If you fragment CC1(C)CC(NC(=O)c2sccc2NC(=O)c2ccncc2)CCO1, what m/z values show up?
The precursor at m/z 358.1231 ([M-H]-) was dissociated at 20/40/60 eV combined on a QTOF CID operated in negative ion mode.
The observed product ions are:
<p m="78.034" h="4"/>
<p m="123.986" h="11"/>
<p m="175.034" h="43"/>
<p m="176.021" h="18"/>
<p m="201.013" h="15"/>
<p m="203.029" h="24"/>
<p m="358.123" h="100"/>
Collision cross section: 186.3
